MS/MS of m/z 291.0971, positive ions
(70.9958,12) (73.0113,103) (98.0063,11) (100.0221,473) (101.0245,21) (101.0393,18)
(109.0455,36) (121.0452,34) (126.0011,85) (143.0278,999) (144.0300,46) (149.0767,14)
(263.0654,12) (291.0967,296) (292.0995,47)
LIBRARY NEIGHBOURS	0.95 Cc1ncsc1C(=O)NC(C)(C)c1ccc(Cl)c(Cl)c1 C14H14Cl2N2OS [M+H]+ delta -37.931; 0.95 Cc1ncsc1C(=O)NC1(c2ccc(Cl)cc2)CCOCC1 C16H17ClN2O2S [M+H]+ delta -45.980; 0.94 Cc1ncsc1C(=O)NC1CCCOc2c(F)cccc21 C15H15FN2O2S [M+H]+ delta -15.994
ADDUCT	[M+H]+
FORMULA	C15H15FN2OS
FRAGMENTS	143.0278 C5H7N2OS+, 126.0011 C5H4NOS+, 100.0221 C4H6NS+
SMILES	Cc1ncsc1C(=O)NC1(c2ccc(F)cc2)CCC1
INSTRUMENT	Bruker timsTOF Pro 2
COLLISION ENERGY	stepped 20/40/60 eV
CCS	172.7
